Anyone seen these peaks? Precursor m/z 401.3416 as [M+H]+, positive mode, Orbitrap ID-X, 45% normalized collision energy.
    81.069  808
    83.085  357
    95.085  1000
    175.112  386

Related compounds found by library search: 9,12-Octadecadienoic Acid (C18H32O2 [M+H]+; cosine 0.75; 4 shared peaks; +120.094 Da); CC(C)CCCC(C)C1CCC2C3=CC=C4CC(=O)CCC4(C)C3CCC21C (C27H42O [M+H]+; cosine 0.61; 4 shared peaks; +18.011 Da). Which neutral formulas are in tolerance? C27H44O2 (+0.5 ppm), C20H44N6S (-1.2 ppm), C22H45ClN4 (+2.6 ppm), C20H41FN6O (+4.3 ppm); 5 CHNOPSFCl formulas within 5 ppm. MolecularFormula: C27H44O2. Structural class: Lipids and lipid-like molecules / Steroids and steroid derivatives. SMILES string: CC(C)CCCC(C)C1CCC2C3C(=O)C=C4CC(O)CCC4(C)C3CCC12C. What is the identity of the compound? 7-Ketocholesterol.
